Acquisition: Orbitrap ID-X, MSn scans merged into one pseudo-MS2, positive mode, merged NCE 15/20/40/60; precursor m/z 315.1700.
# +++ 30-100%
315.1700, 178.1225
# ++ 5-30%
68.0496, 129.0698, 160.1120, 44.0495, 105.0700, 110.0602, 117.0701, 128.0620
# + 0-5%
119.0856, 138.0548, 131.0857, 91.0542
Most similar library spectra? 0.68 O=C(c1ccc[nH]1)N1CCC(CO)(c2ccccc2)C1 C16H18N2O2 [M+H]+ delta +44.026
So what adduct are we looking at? [M+H]+
Formula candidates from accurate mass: C16H24F2N2S (-0.3 ppm), C18H22N2O3 (-1.0 ppm), C13H23ClN6O (+1.7 ppm), C11H28ClN4O2P (-3.6 ppm), C12H28Cl2N4O (-4.1 ppm); 18 CHNOPSFCl formulas within 5 ppm
What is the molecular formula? C18H22N2O3
Molecular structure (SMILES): Cc1noc(C)c1CC(=O)N(C)CC1Cc2ccccc2CO1
